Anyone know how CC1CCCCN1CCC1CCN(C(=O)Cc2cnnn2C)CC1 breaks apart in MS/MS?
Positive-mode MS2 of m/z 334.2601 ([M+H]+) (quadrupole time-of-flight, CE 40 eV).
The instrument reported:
strong (>30%): 112.1130 [C7H14N+] 194.1911 [C13H24N+] 207.1502 [C12H19N2O+] 306.2553
medium (5-30%): 96.0449 [C5H6NO+] 98.0605 [C5H8NO+] 237.1969 [C14H25N2O+] 265.2284 334.2621 [C18H32N5O+]
weak (<5%): 84.0822 [C5H10N+] 98.0971 [C6H12N+] 110.0968 [C7H12N+] 113.0714 124.0515 [C5H6N3O+] 124.1131 [C8H14N+] 125.0717 148.1133 [C10H14N+] 166.1236 [C10H16NO+]
CCS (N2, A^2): 174.6
